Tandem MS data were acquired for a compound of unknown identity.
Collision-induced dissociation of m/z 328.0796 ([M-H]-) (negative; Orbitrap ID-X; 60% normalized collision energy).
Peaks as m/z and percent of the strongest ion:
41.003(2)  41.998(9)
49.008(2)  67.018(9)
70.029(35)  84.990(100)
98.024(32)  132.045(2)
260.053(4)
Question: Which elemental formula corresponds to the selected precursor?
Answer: C15H13F3NO4-
Question: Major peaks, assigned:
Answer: 98.024 C4H4NO2-, 84.990 CF3O-, 70.029 C3H4NO-, 67.018 C4H3O-, 41.998 CNO-
Question: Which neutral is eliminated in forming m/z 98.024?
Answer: C11H9F3O2
Question: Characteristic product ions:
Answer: 41.998 = cyanate
Question: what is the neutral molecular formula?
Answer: C15H14F3NO4
Question: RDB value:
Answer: 8
Question: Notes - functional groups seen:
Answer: amide, alcohol, benzene ring, furan, trifluoromethyl
Question: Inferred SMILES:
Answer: CC(O)(CNC(=O)c1ccc(OC(F)(F)F)cc1)c1ccco1
